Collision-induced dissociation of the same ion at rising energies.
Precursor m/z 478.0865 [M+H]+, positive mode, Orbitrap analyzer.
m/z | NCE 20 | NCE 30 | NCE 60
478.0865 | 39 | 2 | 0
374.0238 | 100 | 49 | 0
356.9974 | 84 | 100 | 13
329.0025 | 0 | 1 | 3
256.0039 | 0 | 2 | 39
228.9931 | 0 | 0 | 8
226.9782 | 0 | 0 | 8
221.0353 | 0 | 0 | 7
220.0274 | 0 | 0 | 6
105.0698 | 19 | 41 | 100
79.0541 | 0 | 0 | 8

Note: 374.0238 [C13H14Cl2N5O2S+] is the top peak at low CE, replaced by 105.0698 [C8H9+] once the energy is high.
{"formula": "C21H21Cl2N5O2S", "smiles": "Cn1c(CC(=O)Nc2ccc(Cl)c(Cl)c2)nnc1SCC(=O)NC(C)c1ccccc1"}
